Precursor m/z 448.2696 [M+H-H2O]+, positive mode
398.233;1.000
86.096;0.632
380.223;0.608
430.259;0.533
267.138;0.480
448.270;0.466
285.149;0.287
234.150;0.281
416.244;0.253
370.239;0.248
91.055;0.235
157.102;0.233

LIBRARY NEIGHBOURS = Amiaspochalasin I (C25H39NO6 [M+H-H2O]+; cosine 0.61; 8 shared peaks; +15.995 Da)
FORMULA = C25H39NO7
NEUTRAL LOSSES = H2O (water) to 430.259; CH4O (methanol) to 416.244
CLASS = Isoindoles and derivatives / Isoindolines
SMILES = COC1CC(=O)C23C(=O)NC(CC(C)C)C2C(C)=C(C)C(OO)C3C=C(C)CCC(O)C1O
INSTRUMENT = Orbitrap ID-X
COLLISION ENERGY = merged NCE 20/30/60
